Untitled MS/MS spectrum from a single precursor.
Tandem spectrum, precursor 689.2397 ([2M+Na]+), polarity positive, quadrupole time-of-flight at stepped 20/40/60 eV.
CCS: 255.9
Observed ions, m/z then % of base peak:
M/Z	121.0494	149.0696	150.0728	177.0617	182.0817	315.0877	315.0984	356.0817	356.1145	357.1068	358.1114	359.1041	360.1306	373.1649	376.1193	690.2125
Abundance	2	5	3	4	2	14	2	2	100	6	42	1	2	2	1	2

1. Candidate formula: C17H20ClN3O2
2. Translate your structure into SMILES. Cc1noc(C(C)C)c1NC(=O)N1CCC1c1ccc(Cl)cc1
